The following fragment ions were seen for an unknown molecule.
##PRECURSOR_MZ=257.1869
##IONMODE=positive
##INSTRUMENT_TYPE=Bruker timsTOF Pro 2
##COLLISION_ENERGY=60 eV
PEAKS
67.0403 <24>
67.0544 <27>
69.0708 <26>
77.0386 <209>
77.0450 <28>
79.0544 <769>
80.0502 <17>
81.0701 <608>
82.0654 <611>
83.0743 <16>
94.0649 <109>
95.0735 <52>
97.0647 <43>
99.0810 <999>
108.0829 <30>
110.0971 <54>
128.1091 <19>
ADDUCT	[M+H]+
FORMULA	C13H24N2O3
SMILES	C1COCCC1NC(=O)N(C)CC1CCOCC1
NAME	3-methyl-1-(oxan-4-yl)-3-[(oxan-4-yl)methyl]urea
